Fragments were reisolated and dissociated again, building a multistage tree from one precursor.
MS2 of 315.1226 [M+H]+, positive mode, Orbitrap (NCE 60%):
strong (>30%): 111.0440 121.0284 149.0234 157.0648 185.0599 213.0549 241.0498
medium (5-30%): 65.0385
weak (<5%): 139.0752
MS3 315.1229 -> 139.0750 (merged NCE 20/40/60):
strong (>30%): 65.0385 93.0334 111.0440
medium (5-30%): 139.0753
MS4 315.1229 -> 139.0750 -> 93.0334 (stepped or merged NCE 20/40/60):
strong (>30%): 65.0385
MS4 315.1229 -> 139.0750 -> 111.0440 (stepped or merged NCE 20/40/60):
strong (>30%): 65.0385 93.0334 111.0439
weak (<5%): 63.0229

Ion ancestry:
C18H19O5+ -(C10H8O3)-> C8H11O2+ -(C2H6O)-> C6H5O+
C18H19O5+ -(C10H8O3)-> C8H11O2+ -(C2H4)-> C6H7O2+
{"formula": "C18H18O5", "smiles": "CCOc1ccc(C(=O)c2ccccc2C(=O)O)cc1OCC", "name": "2-(3,4-diethoxybenzoyl)benzoic Acid"}
